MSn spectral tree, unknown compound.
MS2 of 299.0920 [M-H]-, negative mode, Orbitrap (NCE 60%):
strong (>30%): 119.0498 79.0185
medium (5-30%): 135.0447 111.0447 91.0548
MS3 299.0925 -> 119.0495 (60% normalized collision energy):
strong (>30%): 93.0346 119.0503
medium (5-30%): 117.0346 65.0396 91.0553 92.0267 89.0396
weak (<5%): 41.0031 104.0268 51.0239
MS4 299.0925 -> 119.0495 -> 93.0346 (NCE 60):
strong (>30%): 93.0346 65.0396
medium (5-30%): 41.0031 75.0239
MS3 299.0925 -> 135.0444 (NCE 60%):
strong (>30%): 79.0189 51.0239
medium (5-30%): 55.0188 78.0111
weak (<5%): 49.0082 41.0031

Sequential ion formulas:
C17H15O5- -(C9H8O4)-> C8H7O- -(C2H2)-> C6H5O-
C17H15O5- -(C9H8O3)-> C8H7O2-
1. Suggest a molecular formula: C17H16O5
2. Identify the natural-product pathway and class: Shikimates and Phenylpropanoids > Flavonoids
3. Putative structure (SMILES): Cc1c(O)c(C)c(O)c2c1OC(c1ccc(O)cc1)CC2=O
4. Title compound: Farrerol
5. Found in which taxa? Rhododendron dauricum, Rhododendron farrerae, Bauhinia glauca, among others
